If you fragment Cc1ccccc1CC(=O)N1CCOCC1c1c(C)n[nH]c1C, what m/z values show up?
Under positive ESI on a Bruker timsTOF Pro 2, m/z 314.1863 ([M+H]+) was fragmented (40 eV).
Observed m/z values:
# +++ (30-100%)
86.060, 105.070, 139.087
# ++ (5-30%)
97.076, 176.107
# + (0-5%)
77.038, 79.054, 103.054, 110.083, 121.076, 123.092, 182.129
CCS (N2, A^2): 175.1
